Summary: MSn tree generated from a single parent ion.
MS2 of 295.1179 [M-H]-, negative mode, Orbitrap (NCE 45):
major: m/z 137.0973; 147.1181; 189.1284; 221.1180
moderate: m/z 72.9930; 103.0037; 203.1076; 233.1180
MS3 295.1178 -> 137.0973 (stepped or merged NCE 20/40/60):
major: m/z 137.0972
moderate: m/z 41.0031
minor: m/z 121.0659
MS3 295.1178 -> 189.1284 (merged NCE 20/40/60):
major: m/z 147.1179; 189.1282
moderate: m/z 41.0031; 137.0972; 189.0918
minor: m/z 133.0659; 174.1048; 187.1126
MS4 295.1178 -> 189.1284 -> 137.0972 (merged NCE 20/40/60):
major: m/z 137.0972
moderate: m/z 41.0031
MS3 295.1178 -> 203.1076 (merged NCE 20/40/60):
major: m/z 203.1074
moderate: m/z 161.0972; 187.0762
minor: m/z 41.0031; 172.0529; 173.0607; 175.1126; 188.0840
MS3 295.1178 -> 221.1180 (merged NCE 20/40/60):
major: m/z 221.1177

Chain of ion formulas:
C15H19O6- -(C6H6O5)-> C9H13O-
C15H19O6- -(C2H2O5)-> C13H17O- -(C4H4)-> C9H13O-
C15H19O6- -(C2H4O4)-> C13H15O2-
C15H19O6- -(C2H2O3)-> C13H17O3-
Question: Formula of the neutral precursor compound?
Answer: C15H20O6
Question: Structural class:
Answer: Terpene lactones
Question: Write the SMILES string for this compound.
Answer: C(O)C1(O)C(=O)OCC2C(C(=O)O)=CC3CC(C)(C)CC321
